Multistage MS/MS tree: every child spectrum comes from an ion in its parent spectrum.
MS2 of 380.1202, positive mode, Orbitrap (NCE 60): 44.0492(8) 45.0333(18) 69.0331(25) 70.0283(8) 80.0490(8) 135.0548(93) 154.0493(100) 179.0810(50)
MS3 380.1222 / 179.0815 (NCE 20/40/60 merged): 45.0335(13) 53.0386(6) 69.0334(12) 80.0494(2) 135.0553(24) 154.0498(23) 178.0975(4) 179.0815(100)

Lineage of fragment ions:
C18H17F3N3O3+, minus C9H6F3NO gives C9H11N2O2+
Q: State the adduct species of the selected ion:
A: [M+H]+
Q: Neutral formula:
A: C18H16F3N3O3
Q: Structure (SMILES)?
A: c1(C(F)(F)F)ccc(C2C(=O)NCCN2C(=O)c2cc(C3CC3)on2)cc1
